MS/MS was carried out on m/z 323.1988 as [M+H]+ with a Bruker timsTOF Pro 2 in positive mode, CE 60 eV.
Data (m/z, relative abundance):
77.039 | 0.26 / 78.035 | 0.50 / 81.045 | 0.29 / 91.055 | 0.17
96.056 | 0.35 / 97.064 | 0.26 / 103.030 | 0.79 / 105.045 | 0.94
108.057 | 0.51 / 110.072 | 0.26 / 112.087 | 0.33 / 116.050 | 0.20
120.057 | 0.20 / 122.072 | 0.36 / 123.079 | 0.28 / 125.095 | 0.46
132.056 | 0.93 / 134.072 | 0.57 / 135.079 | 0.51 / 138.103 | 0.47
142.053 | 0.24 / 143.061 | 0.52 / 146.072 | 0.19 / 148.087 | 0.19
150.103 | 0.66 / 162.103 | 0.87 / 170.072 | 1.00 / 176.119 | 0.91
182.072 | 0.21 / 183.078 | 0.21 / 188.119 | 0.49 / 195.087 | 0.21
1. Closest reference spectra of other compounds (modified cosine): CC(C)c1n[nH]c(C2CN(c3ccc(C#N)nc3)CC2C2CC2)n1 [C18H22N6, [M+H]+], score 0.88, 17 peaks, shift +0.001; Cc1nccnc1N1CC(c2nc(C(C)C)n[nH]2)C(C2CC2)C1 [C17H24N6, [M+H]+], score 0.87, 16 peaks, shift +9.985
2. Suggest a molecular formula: C18H22N6
3. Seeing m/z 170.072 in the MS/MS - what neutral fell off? C8H15N3
4. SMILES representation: CC(C)c1n[nH]c(C2CN(c3ncccc3C#N)CC2C2CC2)n1
